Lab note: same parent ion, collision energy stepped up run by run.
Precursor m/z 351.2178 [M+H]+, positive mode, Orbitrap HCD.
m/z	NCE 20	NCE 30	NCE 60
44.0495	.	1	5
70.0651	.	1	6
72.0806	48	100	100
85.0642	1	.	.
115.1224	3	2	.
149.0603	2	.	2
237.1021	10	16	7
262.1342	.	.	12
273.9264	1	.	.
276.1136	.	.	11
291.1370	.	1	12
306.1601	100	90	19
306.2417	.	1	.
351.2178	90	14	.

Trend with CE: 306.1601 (C19H20N3O+) dominant early, 72.0806 (C4H10N+) dominant late.
Assigned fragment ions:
306.1601 C19H20N3O+, 291.1370 C18H17N3O+, 276.1136 C17H14N3O+, 262.1342 C17H16N3+, 237.1021 C15H13N2O+, 72.0806 C4H10N+
What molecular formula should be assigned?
C21H26N4O
SMILES:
CCN(CCN(C)C)c1nc(-c2ccc(OC)cc2)nc2ccccc12
Name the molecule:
N-[2-(DIMETHYLAMINO)ETHYL]-N-ETHYL-2-(4-METHOXYPHENYL)QUINAZOLIN-4-AMINE
